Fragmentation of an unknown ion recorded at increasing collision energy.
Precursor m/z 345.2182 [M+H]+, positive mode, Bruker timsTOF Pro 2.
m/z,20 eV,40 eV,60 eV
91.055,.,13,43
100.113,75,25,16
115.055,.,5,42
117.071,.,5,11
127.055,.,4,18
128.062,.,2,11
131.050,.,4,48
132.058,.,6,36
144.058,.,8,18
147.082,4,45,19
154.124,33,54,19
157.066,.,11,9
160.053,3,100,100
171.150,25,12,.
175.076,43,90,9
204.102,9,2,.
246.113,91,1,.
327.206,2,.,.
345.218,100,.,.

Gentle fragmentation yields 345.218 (C20H29N2O3+) as the main ion, while stronger fragmentation makes 160.053 (C10H8O2+) the main ion.
{"fragments": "246.113 C14H16NO3+; 175.076 C11H11O2+; 171.150 C9H19N2O+; 160.053 C10H8O2+; 157.066 C11H9O+; 154.124 C9H16NO+; 147.082 C10H11O+; 144.058 C10H8O+", "formula": "C20H28N2O3", "smiles": "COc1ccccc1C1CC1C(=O)NCCC(=O)N1CCCCCC1"}
